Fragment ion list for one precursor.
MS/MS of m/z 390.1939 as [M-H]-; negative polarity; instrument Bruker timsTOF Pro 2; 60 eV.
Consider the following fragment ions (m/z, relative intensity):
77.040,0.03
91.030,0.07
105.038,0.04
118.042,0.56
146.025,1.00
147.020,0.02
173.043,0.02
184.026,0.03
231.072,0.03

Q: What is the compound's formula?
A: C22H25N5O2
Q: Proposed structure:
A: CN(C(=O)c1ccccc1C(=O)NCc1nnc2ccccn12)C1CCCCC1
Q: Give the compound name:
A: N1-cyclohexyl-N1-methyl-N2-({[1,2,4]triazolo[4,3-a]pyridin-3-yl}methyl)benzene-1,2-dicarboxamide
